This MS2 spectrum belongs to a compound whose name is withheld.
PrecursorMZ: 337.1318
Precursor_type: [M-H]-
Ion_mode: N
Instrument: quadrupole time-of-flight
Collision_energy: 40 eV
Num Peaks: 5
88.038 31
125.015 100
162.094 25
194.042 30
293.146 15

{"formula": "C17H23ClN2O3", "smiles": "Cc1cc(C(=O)N2CCCC(N(C)CC(=O)O)CC2)ccc1Cl", "name": "2-{[1-(4-chloro-3-methylbenzoyl)azepan-4-yl](methyl)amino}acetic acid"}
